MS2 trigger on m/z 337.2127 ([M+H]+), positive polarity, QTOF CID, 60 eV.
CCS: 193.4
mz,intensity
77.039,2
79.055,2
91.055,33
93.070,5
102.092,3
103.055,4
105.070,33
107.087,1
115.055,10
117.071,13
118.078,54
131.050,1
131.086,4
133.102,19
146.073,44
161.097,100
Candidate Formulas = C18H28N2O4 (+1.5 ppm), C18H29ClN4 (-7.9 ppm), C16H27F3N2O2 (+8.8 ppm); 24 CHNOPSFCl formulas within 10 ppm
Formula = C18H28N2O4
Fragments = 161.097 C11H13O+; 146.073 C10H10O+; 133.102 C10H13+; 131.086 C10H11+; 118.078 C9H10+; 117.071 C9H9+; 115.055 C9H7+; 102.092 C5H12NO+
Groups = amide; alcohol; benzene ring
Smiles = CC(CO)(CO)CNC(=O)CNC(=O)c1ccc(C(C)(C)C)cc1
